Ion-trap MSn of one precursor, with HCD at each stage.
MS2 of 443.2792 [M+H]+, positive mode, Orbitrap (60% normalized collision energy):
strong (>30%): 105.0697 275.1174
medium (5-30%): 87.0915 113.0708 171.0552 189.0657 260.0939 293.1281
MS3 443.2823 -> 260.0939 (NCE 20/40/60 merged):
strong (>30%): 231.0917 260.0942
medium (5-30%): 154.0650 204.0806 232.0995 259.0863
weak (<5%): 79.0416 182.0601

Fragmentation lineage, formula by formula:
C28H35N4O+ -(C11H23N2)-> C17H12N2O+
Q: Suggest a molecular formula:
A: C28H34N4O
Q: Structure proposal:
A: Cc1ccc(Cn2cc(-c3ccncc3)cc2C(=O)N2CCN(C3CCCCC3)CC2)cc1
Q: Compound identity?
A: 1-CYCLOHEXYL-4-{1-[(4-METHYLPHENYL)METHYL]-4-(PYRIDIN-4-YL)-1H-PYRROLE-2-CARBONYL}PIPERAZINE
